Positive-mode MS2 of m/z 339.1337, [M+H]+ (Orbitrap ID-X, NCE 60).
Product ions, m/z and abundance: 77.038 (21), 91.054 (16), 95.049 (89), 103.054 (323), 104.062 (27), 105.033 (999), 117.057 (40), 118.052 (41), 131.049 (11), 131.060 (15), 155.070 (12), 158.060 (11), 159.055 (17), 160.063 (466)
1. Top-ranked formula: C19H18N2O4
2. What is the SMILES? CCCOC(=O)c1ccc(OCc2nnc(-c3ccccc3)o2)cc1
